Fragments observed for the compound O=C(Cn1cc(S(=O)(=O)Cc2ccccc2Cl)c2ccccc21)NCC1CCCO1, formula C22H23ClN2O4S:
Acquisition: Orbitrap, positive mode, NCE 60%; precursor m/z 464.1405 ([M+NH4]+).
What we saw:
+++ (30-100%):
254.073 125.015
++ (5-30%):
219.104 218.095 130.065 46.065
